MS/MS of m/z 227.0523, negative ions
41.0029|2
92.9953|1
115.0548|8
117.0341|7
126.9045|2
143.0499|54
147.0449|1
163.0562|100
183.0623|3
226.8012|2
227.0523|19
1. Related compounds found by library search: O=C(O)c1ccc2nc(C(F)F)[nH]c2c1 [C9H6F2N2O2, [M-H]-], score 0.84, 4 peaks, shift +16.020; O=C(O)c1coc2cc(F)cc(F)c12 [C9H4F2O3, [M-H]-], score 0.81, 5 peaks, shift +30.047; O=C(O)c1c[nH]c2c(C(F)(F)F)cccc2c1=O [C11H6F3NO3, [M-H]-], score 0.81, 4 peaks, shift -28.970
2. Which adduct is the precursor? [M-H]-
3. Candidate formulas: C9H12F4S (0.0 ppm), C8H15Cl2FN2 (-0.2 ppm), C11H10F2O3 (-1.0 ppm), C6H16N2O3S2 (-2.9 ppm), C14H9FO2 (+4.0 ppm); 10 CHNOPSFCl formulas within 5 ppm
4. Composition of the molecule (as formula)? C11H10F2O3
5. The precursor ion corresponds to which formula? C11H9F2O3-
6. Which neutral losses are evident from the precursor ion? CO2 (carbon dioxide) to 183.0623
7. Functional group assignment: carboxylic acid, benzene ring
8. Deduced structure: O=C(O)C1Cc2ccccc2OC1C(F)F
9. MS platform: Orbitrap ID-X
10. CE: NCE 15/20/60 merged
